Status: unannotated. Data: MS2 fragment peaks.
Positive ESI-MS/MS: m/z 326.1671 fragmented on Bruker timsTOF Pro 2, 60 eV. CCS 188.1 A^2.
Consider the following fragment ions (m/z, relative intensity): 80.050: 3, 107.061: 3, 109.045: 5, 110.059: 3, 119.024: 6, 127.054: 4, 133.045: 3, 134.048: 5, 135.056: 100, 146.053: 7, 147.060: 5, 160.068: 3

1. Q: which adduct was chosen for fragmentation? [M+H]+
2. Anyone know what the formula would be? C19H20FN3O
3. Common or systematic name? 4-[(2-fluorophenyl)methylidene]-N-(2-methylpyridin-4-yl)piperidine-1-carboxamide
4. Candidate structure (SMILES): Cc1cc(NC(=O)N2CCC(=Cc3ccccc3F)CC2)ccn1
